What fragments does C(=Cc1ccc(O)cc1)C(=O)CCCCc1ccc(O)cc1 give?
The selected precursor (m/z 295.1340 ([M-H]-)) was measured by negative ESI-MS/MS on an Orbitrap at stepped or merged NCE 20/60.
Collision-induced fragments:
high (over 30%): 295.132
mid (5 to 30%): 117.035; 118.042; 119.050; 132.058; 159.045
low (up to 5%): 93.034; 145.029
